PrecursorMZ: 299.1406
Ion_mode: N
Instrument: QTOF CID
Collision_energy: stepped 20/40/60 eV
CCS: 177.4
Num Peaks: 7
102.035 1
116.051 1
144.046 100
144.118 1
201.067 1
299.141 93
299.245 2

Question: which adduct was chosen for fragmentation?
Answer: [M-H]-
Question: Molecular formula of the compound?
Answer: C17H20N2O3
Question: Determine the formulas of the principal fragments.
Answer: 144.046 C9H6NO-
Question: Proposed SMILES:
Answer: O=C(NCC1(O)CCCCC1)c1cc(=O)c2ccccc2[nH]1
